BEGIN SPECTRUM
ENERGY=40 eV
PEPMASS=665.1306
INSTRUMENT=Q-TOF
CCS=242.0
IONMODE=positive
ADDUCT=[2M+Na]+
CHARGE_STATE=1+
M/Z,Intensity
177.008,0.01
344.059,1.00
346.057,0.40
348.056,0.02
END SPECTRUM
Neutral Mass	321.0703
Formula	C15H16ClN3OS
Fragments	344.059 C15H16ClN3NaOS+
Smiles	O=C(NCCc1nccs1)N1CCc2c(Cl)cccc2C1
